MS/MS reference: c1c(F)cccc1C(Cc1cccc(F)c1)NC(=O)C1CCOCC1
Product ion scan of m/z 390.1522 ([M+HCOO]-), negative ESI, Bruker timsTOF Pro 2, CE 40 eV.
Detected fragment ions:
tall, 30-100%:
109.0458 [C7H6F-], 235.1016 [C13H14FNO2-]
medium, 5-30%:
221.0975, 344.1447 [C20H20F2NO2-]
short, 0-5%:
128.0712 [C6H10NO2-]
